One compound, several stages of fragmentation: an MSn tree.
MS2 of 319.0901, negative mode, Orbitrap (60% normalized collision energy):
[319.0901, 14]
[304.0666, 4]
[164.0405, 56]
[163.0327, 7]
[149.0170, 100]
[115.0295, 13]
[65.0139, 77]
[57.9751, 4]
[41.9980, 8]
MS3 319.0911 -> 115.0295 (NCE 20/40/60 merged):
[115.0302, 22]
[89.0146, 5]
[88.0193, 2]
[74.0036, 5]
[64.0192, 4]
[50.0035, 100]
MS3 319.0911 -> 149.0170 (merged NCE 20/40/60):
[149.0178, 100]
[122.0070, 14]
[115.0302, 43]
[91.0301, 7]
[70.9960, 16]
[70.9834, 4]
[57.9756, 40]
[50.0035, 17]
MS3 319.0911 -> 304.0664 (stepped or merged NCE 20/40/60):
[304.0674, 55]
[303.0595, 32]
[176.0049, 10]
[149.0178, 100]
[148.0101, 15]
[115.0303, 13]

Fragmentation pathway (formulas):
C19H15N2OS- -(C12H10O)-> C7H5N2S-
C19H15N2OS- -(CH3)-> C18H12N2OS-
Which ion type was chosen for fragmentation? [M-H]-
Top-ranked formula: C19H16N2OS
Predicted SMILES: CCc1c(C)sc(NC(=O)c2cccc3ccccc23)c1C#N
Compound: N-(3-cyano-4-ethyl-5-methylthiophen-2-yl)naphthalene-1-carboxamide
